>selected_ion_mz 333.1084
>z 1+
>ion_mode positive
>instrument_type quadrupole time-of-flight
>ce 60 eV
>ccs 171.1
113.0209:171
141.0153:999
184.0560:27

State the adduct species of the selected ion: [M+H]+
Monoisotopic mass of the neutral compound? 332.1006
What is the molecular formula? C14H18F2N2O3S
Functional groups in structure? amide, sulfonamide, benzene ring, aryl fluoride
Give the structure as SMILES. O=C(NCCNS(=O)(=O)C1CC(C)C1)c1c(F)cccc1F
